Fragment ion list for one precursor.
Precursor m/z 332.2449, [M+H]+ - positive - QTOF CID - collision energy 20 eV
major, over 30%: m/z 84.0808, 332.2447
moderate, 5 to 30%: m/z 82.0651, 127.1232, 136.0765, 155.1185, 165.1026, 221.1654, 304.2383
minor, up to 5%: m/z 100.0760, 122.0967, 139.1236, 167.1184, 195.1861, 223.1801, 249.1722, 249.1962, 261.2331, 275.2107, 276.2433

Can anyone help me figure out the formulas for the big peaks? 136.0765 C8H10NO+, 84.0808 C5H10N+, 82.0651 C5H8N+
Elemental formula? C18H29N5O
Structure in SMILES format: Cc1c(C(=O)NCCC2CC3CCC2C3)nnn1C1CCNCC1
